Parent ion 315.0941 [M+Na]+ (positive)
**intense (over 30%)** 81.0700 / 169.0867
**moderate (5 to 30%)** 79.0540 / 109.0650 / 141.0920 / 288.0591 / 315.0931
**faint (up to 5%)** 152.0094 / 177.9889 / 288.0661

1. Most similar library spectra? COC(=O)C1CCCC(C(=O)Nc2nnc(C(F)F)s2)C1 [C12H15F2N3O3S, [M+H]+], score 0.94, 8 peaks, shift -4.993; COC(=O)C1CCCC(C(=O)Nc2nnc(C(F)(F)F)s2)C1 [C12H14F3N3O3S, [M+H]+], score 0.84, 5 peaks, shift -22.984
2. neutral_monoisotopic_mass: 292.1035
3. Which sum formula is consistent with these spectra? C12H15F3N2O3
4. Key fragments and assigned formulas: 141.0920 C8H13O2+, 109.0650 C7H9O+, 81.0700 C6H9+
5. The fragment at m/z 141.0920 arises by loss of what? C4H2F3N2NaO
6. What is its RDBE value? 5
7. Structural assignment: CC1(C)CCC(CNC(=O)c2ncoc2C(F)(F)F)O1
8. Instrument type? Bruker timsTOF Pro 2
9. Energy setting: stepped 20/40/60 eV
10. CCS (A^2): 166.3
